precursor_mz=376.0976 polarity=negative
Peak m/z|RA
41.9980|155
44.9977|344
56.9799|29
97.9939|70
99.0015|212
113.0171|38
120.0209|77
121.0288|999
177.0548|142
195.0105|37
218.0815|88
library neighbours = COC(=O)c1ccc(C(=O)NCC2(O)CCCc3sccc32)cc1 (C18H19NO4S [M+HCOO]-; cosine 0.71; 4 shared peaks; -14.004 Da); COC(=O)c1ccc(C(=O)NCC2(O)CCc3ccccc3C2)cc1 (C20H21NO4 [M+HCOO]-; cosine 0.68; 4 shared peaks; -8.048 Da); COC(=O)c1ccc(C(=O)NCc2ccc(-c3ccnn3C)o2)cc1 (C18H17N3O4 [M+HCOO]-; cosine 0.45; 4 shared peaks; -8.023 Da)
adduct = [M+HCOO]-
formula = C16H17N3O3S
groups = ester, amide, methoxy, benzene ring, pyrrolidine, thiazole
smiles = COC(=O)c1ccc(C(=O)NC2CCN(c3nccs3)C2)cc1
instrument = Orbitrap ID-X
collision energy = NCE 60
